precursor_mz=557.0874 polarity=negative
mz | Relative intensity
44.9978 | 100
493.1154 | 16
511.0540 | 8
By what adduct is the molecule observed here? [M+HCOO]-
Neutral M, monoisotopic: 512.0897
Formulas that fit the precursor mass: C32H16O7 (-0.8 ppm), C22H20ClF3N4O3S (-0.9 ppm), C12H25Cl2F3N4O10 (-1.5 ppm), C17H18ClFN10O4S (-2.7 ppm), C14H21FN8O8S2 (-3.1 ppm); 311 CHNOPSFCl formulas within 5 ppm
Determine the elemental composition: C22H20ClF3N4O3S
Structure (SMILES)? Cc1ccnn1-c1ccc(C(=O)N2CCN(S(=O)(=O)c3ccc(Cl)c(C(F)(F)F)c3)CC2)cc1
Q: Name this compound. Smurf1-IN-A01
MS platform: Orbitrap ID-X
CE: NCE 20
